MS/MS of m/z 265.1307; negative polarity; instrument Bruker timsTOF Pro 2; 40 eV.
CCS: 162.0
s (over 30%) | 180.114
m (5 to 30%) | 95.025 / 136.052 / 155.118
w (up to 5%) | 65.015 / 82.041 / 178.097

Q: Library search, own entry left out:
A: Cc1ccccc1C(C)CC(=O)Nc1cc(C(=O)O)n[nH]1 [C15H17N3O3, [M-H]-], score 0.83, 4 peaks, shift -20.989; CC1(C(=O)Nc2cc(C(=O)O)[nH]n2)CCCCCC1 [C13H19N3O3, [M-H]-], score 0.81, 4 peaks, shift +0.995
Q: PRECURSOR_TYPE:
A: [M-H]-
Q: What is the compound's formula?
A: C12H18N4O3
Q: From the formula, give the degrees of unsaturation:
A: 6
Q: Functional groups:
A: carboxylic acid, amide, tertiary amine, pyrrolidine, pyrazole
Q: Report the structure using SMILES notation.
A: CCC1C(C(=O)Nc2cc(C(=O)O)[nH]n2)CCN1C
Q: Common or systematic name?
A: rac-3-[(2R,3S)-2-ethyl-1-methylpyrrolidine-3-amido]-1H-pyrazole-5-carboxylic acid
